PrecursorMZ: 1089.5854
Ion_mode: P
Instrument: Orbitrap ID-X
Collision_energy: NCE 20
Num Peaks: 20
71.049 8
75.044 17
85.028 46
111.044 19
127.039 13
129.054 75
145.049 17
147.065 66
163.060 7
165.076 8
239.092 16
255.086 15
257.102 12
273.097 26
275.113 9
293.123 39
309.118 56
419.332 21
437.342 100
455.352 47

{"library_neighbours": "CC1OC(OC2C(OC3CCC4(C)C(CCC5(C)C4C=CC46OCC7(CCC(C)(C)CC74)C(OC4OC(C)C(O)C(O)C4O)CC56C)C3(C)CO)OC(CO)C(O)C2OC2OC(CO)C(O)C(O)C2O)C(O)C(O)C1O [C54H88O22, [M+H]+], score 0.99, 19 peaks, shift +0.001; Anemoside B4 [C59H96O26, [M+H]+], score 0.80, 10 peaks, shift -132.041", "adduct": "[M+H]+", "neutral_mass": "1088.5767", "formula": "C54H88O22", "fragments": "437.342 C30H45O2+, 147.065 C6H11O4+, 129.054 C6H9O3+", "rdbe": "11", "smiles": "C1(OC2C(OC3CCC4(C)C(CCC5(C)C4C=CC46OCC7(CCC(C)(C)CC74)C(O)CC56C)C3(C)CO)OC(CO)C(O)C2OC2OC(CO)C(OC3OC(C)C(O)C(O)C3O)C(O)C2O)OC(C)C(O)C(O)C1O"}
